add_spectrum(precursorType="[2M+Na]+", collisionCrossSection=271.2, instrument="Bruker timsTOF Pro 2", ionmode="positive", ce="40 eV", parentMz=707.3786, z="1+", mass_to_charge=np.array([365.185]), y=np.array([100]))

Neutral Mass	342.1943
Formula	C20H26N2O3
Precursor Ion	C40H52N4NaO6+
